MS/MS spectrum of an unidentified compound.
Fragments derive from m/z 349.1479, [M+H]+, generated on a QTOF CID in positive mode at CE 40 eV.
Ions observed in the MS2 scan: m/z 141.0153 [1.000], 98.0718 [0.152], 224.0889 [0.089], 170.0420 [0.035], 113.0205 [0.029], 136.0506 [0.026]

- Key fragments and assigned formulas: 224.0889 C12H12F2NO+, 170.0420 C8H6F2NO+, 141.0153 C7H3F2O+, 98.0718 C4H8N3+
- Note: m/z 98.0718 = C4H8N3+
- What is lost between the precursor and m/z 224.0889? C5H7N3O
- Give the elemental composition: C17H18F2N4O2
- Can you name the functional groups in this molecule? amide, benzene ring, piperidine, pyrazole, aryl fluoride
- Structure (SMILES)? Cn1ccc(NC(=O)C2CCN(C(=O)c3ccc(F)cc3F)CC2)n1
